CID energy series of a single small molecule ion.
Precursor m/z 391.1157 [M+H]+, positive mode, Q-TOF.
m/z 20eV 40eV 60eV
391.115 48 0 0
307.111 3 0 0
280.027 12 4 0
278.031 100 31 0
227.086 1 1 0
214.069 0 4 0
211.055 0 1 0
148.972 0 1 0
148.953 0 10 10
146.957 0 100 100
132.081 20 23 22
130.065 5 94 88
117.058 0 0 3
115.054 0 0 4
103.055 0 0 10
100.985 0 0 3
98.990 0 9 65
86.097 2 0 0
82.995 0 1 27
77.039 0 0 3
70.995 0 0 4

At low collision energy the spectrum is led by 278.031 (C13H12NO2S2+); at high energy, 146.957 (C4H3O2S2+) takes over.
FRAGMENTS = 278.031 C13H12NO2S2+; 146.957 C4H3O2S2+; 132.081 C9H10N+; 130.065 C9H8N+; 82.995 C4H3S+
FORMULA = C19H22N2O3S2
NAME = (3S)-N-(cyclobutylmethyl)-2-(thiophene-2-sulfonyl)-1,2,3,4-tetrahydroisoquinoline-3-carboxamide
SMILES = s1cccc1S(=O)(=O)N1Cc2ccccc2CC1C(=O)NCC1CCC1
